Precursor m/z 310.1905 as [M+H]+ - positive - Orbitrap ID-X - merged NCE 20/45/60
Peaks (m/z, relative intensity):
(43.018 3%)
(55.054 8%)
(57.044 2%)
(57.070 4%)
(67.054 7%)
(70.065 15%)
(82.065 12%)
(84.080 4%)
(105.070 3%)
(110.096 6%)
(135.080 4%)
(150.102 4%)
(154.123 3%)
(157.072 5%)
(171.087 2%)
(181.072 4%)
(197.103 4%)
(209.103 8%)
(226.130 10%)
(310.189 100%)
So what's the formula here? C19H23N3O
Structure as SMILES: O=c1c(N2CCC(Cc3ccccc3)CC2)nccn1C1CC1
Compound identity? 3-(4-benzylpiperidin-1-yl)-1-cyclopropyl-1,2-dihydropyrazin-2-one
